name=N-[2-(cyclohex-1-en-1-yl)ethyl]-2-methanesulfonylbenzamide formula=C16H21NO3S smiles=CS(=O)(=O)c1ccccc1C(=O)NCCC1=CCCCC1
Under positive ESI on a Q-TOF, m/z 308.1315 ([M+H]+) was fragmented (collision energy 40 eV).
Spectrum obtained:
[183.012,100]; [67.054,7]; [109.101,7]; [185.009,6]
CCS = 166.5
